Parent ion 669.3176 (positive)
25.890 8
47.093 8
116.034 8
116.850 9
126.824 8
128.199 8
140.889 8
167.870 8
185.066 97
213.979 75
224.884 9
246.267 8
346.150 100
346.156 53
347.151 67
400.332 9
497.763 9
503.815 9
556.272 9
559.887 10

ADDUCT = [2M+Na]+
FORMULA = C19H21N3O2
INSTRUMENT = Bruker timsTOF Pro 2
COLLISION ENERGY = 20/40/60 eV combined
CCS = 244.5
